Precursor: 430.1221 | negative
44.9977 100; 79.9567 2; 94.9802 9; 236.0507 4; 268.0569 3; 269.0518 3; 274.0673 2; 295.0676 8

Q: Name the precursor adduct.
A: [M+HCOO]-
Q: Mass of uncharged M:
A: 385.1238
Q: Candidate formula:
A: C20H17F2N3O3
Q: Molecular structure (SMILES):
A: O=C(O)c1cn(-c2ccc(F)cc2)c2cc(N3CCNCC3)c(F)cc2c1=O
Q: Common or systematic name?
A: Sarafloxacin
Q: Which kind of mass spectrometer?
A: Orbitrap ID-X
Q: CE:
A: 60% (normalized)
